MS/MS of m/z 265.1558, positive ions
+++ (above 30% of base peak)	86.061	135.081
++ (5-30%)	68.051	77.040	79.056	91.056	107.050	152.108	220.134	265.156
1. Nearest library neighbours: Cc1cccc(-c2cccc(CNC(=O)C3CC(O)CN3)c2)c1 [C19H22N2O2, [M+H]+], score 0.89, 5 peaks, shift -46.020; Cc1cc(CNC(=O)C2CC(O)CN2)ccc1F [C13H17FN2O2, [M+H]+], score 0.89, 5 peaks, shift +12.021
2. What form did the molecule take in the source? [M+H]+
3. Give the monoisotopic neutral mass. 264.1474
4. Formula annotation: C14H20N2O3
5. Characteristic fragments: 91.056 = benzyl/tropylium; 77.040 = phenyl
6. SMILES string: c1ccc(CNC(=O)C2CC(O)CN2)cc1OCC
7. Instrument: Bruker timsTOF Pro 2
8. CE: stepped 20/40/60 eV
9. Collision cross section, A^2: 170.0
